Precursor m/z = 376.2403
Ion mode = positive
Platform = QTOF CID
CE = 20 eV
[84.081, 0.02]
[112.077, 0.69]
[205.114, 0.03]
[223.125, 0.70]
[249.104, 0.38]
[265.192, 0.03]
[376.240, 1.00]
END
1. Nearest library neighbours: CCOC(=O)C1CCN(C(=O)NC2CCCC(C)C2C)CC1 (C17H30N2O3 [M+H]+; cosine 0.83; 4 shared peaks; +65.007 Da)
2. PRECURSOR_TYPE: [M+H]+
3. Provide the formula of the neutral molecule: C21H30FN3O2
4. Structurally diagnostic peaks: 84.081 = tetrahydropyridinium (piperidine type)
5. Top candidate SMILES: CC1CCC(CNC(=O)N2CCC(C(=O)Nc3cccc(F)c3)CC2)CC1
